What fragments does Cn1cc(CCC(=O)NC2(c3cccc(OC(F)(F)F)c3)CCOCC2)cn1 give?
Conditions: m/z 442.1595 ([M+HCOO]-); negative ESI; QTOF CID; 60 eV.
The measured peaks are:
(204.1153,5) (147.0816,7) (145.0657,36) (134.0720,7) (84.9911,100)
CCS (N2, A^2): 194.9
